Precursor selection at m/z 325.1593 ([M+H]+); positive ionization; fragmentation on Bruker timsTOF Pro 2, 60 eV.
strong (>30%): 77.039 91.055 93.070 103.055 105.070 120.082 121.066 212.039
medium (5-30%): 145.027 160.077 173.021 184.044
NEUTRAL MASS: 324.1508
PRECURSOR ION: C16H25N2O3S+
FRAGMENTS: 121.066 C8H9O+; 120.082 C8H10N+; 103.055 C8H7+; 93.070 C7H9+; 77.039 C6H5+
DIAGNOSTIC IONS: 77.039 = phenyl
FORMULA: C16H24N2O3S
RDBE: 6
GROUPS: amide; sulfonamide; benzene ring
SMILES: Cc1cc(S(N)(=O)=O)cc(C(=O)N2CCCCCC2C)c1C
NAME: 3,4-dimethyl-5-(2-methylazepane-1-carbonyl)benzene-1-sulfonamide
